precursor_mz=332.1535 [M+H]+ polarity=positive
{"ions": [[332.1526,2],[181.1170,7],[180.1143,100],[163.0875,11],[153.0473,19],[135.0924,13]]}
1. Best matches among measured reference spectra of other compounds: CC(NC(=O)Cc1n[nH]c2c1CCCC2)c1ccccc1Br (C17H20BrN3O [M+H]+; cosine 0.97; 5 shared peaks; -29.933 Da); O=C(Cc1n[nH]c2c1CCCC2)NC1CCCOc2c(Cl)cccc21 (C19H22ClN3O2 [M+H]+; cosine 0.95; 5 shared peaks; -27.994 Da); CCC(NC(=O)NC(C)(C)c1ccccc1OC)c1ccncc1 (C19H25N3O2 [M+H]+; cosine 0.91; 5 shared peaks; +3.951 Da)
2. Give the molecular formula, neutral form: C18H22ClN3O
3. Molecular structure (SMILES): CC(C)(NC(=O)Cc1n[nH]c2c1CCCC2)c1cccc(Cl)c1
4. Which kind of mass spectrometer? Bruker timsTOF Pro 2
5. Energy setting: 20 eV
6. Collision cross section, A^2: 185.7
